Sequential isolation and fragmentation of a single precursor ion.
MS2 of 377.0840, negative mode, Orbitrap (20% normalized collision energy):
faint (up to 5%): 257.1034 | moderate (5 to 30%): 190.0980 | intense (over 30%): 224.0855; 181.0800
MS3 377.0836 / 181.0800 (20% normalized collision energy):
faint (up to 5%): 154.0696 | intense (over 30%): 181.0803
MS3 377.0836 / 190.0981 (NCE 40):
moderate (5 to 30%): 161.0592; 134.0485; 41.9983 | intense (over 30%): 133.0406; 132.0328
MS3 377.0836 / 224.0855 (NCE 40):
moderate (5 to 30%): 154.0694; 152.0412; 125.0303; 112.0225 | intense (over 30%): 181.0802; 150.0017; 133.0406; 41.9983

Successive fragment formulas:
C17H18ClN4O2S-, minus C8H5ClN2O2 gives C9H13N2S-
C17H18ClN4O2S-, minus C7H4ClNO gives C10H14N3OS-
Ionized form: [M-H]-
Provide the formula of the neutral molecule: C17H19ClN4O2S
Name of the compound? PROTO-1
Suggested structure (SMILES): CCN1CCc2c(sc(NC(=O)Nc3ccc(Cl)cc3)c2C(N)=O)C1
